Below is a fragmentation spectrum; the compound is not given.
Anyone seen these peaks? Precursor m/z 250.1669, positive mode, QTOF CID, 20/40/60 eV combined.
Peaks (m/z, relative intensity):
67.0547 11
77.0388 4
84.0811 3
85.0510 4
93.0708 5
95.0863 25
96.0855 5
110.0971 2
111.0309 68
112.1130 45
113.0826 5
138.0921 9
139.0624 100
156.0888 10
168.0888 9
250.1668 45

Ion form [M+H]+; neutral M computed as 250.1669 - 1.0073 = 249.1596.
A 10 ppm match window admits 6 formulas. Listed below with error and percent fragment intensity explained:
C9H20FN5O2 -1.9 ppm, 31%
C12H19N5O +2.7 ppm, 98%
C12H27NS2 +4.5 ppm, 52%
The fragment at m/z 156.0888 argues against C12H27NS2, since only C12H19N5O gives a fit, namely C5H10N5O+.
Of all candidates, C12H19N5O explains the product ions best (+2.7 ppm, RDBE 6).
Product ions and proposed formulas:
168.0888 C6H10N5O+, loss of C6H10
156.0888 C5H10N5O+, loss of C7H10
139.0624 C5H7N4O+, loss of C7H13N
138.0921 C8H12NO+, loss of C4H8N4
112.1130 C7H14N+, loss of C5H6N4O
111.0309 C3H3N4O+, loss of C9H17N
95.0863 C7H11+, loss of C5H9N5O
93.0708 C7H9+, loss of C5H11N5O
67.0547 C5H7+, loss of C7H13N5O
Compound: CCn1cc(NC(=O)N2CCCC3(CC3)C2)nn1; Formula: C12H19N5O
